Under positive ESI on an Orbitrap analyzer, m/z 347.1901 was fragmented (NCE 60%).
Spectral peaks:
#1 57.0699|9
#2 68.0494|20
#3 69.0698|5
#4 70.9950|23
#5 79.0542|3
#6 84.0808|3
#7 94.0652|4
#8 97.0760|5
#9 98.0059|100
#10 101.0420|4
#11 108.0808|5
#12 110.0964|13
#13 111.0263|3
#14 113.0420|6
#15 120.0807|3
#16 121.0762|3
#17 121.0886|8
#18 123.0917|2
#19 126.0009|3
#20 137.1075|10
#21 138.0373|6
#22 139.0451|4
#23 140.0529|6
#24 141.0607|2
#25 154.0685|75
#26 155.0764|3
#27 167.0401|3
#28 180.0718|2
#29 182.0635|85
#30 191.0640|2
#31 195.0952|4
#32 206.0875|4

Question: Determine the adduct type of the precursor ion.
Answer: [M+H]+
Question: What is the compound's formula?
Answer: C18H26N4OS
Question: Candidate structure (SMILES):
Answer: Cc1nc(C(C)(C)C)sc1C(=O)N(C)Cc1cnc(C(C)C)nc1
